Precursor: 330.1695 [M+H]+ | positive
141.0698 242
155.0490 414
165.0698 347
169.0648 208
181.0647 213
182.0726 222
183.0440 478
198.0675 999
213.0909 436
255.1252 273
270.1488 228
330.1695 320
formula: C19H23NO4
fragments: 213.0909 C14H13O2+; 198.0675 C13H10O2+; 183.0440 C12H7O2+; 165.0698 C13H9+; 155.0490 C11H7O+
rdbe: 9
class: Amaryllidaceae alkaloids
name: O-Acetylgalanthamine
smiles: COc1ccc2c3c1OC1CC(OC(C)=O)C=CC31CCN(C)C2
reported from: Narcissus pseudonarcissus
instrument: Orbitrap ID-X, MSn scans merged into one pseudo-MS2
collision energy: stepped or merged NCE 20/30/40/60
